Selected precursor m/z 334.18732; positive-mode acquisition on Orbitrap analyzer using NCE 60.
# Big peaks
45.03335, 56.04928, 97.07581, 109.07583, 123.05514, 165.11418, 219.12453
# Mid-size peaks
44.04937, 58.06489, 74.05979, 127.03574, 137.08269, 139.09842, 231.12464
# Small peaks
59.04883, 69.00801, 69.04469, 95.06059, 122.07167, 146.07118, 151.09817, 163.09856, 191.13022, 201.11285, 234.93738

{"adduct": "[M+H]+", "candidate_formulas": "C16H23N5O3 (-0.1 ppm), C14H25F2N5S (+0.5 ppm), C8H25ClFN9O2 (-1.0 ppm), C10H24N9O2P (+3.0 ppm), C13H24FN5O4 (-3.6 ppm); 12 CHNOPSFCl formulas within 5 ppm", "formula": "C16H23N5O3", "smiles": "CCc1cc(=O)n(CC(=O)NCCOC)c(-n2nc(C)cc2C)n1"}
